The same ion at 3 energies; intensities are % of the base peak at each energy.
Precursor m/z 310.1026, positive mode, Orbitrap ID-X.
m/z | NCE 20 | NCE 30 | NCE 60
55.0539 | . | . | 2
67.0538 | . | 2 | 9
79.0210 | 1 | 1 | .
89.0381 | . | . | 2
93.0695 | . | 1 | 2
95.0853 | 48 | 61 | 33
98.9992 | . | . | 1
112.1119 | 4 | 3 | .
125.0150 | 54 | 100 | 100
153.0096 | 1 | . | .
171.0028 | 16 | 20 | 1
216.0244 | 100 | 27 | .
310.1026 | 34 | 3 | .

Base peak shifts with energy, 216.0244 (C9H11ClNOS+) first, then 125.0150 (C7H6Cl+) at the top of the ramp.
- Note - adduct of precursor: [M+H]+
- For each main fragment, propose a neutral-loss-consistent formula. 216.0244 C9H11ClNOS+; 171.0028 C8H8ClS+; 125.0150 C7H6Cl+; 95.0853 C7H11+
- Formula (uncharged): C16H20ClNOS
- Annotation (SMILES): c1(CSCC(=O)NC2CC3CCC2C3)ccccc1Cl
